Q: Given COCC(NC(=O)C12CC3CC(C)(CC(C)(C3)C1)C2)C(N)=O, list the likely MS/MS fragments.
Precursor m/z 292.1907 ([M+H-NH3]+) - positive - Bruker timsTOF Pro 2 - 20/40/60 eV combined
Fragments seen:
91.054|85; 93.070|45; 105.070|32; 107.086|362; 121.101|37; 163.149|999; 264.196|135; 292.191|100
CCS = 169.2
